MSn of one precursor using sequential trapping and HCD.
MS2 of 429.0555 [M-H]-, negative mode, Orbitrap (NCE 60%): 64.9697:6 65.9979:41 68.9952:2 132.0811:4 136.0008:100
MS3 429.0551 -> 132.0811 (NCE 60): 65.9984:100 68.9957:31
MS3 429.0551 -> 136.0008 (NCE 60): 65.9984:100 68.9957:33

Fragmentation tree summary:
C18H16F3N2O3S2- -(C9H6F3NO3S2)-> C9H10N-
C18H16F3N2O3S2- -(C14H15NO2S2)-> C4HF3NO-
FORMULA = C18H17F3N2O3S2
SMILES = Cc1sc(-c2cc(C(F)(F)F)on2)cc1S(=O)(=O)NCC(C)c1ccccc1
